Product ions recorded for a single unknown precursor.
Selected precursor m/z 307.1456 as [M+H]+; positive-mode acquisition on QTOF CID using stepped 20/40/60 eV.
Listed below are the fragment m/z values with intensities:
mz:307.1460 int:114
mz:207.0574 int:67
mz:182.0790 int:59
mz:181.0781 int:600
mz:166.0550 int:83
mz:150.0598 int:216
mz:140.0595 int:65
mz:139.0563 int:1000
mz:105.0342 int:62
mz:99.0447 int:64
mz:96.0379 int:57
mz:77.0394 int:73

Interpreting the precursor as [M+H]+ gives M = 307.1456 - 1.0073, i.e. 306.1383 Da.
Taking C16H19FN2O3 from the 33 candidates at 10 ppm (+1.2 ppm error, RDBE 8).
Product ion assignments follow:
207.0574 C10H8FN2O2+, loss of C6H12O
181.0781 C9H10FN2O+, loss of C7H10O2
166.0550 C8H7FN2O+, loss of C8H13O2
150.0598 C8H7FN2+, loss of C8H13O3
139.0563 C8H8FO+, loss of C8H12N2O2
Interpreted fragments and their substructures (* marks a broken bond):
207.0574 *c1nc(Cc2ccc(OC)c(F)c2)no1
139.0563 *Cc1ccc(OC)c(F)c1
We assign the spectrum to 5-(3-ethoxycyclobutyl)-3-[(3-fluoro-4-methoxyphenyl)methyl]-1,2,4-oxadiazole, formula C16H19FN2O3, SMILES CCOC1CC(c2nc(Cc3ccc(OC)c(F)c3)no2)C1.
